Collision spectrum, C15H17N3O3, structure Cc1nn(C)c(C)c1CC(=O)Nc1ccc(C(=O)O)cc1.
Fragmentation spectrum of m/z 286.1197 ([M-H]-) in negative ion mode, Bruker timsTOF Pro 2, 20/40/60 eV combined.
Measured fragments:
[242.130, 100] [C14H16N3O-] [286.121, 57] [C15H16N3O3-] [92.051, 16] [C6H6N-] [149.072, 12] [C8H9N2O-]
